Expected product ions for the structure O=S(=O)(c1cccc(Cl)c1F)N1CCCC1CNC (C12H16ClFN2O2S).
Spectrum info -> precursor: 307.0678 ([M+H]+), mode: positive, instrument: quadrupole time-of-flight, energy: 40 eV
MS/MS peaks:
192.9526:100.0%|128.9904:78.9%|156.9972:42.0%|276.0261:16.8%|221.9798:8.5%|98.0969:7.9%|144.9856:6.1%|96.0811:5.7%|82.0652:5.2%|83.0730:5.2%|108.9842:3.7%|148.9627:3.3%|84.0805:2.6%
